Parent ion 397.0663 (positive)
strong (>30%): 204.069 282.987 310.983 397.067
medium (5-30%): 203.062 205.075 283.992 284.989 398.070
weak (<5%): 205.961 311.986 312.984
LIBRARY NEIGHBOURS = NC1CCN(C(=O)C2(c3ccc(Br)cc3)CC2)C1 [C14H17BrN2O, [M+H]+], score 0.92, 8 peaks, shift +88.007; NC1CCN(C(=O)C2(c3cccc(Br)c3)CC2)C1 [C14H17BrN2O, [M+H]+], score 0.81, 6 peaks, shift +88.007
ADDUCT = [M+H]+
FORMULA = C19H17BrN4O
FRAGMENTS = 310.983 C15H8BrN2O+, 282.987 C14H8BrN2+, 204.069 C14H8N2+
SMILES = NC1CCN(C(=O)c2cc(-c3cccnc3)nc3c(Br)cccc23)C1
INSTRUMENT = Bruker timsTOF Pro 2
COLLISION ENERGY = 20/40/60 eV combined
CCS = 194.6
